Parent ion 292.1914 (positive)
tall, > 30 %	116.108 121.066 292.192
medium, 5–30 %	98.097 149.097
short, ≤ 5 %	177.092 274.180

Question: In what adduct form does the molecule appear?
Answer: [M+H]+
Question: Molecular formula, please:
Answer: C17H25NO3
Question: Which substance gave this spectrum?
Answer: rac-1-[(2R,4R)-4-hydroxy-2-methylpiperidin-1-yl]-3-(4-methoxyphenyl)-2-methylpropan-1-one
Question: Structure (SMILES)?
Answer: C(=O)(C(C)Cc1ccc(OC)cc1)N1CCC(O)CC1C
Question: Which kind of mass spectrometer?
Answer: Bruker timsTOF Pro 2
Question: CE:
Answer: 20 eV
Question: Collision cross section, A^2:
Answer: 168.1
